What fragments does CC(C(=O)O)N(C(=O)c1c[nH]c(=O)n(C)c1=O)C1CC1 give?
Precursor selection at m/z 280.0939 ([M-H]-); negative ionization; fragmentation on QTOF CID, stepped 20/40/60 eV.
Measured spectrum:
73.029 = 0.05 "C3H5O2-",
124.028 = 0.04 "C5H4N2O2-",
125.036 = 0.54 "C5H5N2O2-",
128.072 = 1.00 "C6H10NO2-",
208.073 = 0.80 "C9H10N3O3-",
209.092 = 0.03,
236.104 = 0.22 "C11H14N3O3-",
280.094 = 0.38 "C12H14N3O5-"
Ion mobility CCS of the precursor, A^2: 160.0
